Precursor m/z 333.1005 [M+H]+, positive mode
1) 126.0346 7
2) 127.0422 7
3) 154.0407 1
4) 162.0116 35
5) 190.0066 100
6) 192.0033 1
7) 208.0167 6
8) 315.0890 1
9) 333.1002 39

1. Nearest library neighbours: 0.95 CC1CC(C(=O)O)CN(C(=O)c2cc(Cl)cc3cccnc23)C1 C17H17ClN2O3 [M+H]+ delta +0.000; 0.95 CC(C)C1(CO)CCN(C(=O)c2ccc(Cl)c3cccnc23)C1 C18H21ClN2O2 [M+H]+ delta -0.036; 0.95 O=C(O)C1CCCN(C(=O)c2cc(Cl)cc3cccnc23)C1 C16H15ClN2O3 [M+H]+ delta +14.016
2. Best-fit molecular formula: C17H17ClN2O3
3. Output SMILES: CC1CC(C(=O)O)CN(C(=O)c2ccc(Cl)c3cccnc23)C1
4. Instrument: Bruker timsTOF Pro 2
5. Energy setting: stepped 20/40/60 eV
6. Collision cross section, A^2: 171.2
